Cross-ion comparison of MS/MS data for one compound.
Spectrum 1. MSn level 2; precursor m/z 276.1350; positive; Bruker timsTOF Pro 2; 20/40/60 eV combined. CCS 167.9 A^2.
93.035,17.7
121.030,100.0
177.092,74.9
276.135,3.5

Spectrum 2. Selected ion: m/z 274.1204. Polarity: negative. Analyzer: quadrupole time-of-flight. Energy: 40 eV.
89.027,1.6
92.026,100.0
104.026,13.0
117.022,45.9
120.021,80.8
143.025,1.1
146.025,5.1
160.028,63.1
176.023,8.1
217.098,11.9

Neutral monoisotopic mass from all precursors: 275.1277 from 276.1350 as [M+H]+; 275.1277 from 274.1204 as [M-H]-.
Formula	C14H17N3O3
Fragments	from the [M-H]- precursor, 146.025 C8H4NO2-; 117.022 C7H3NO-
Name	N-(4-methyl-1,2,5-oxadiazol-3-yl)-4-(2-methylpropoxy)benzamide
Smiles	Cc1nonc1NC(=O)c1ccc(OCC(C)C)cc1
